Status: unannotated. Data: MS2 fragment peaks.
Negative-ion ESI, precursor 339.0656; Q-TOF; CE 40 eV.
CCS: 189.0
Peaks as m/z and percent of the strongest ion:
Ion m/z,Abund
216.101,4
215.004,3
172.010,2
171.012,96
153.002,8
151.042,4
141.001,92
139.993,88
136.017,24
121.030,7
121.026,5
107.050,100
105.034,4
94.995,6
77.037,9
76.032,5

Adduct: [M-H]-
Neutral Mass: 340.0729
Precursor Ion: C14H15N2O6S-
Formula: C14H16N2O6S
Rdbe: 8
Smiles: CCc1noc(C)c1NS(=O)(=O)c1ccc(OC)c(C(=O)O)c1
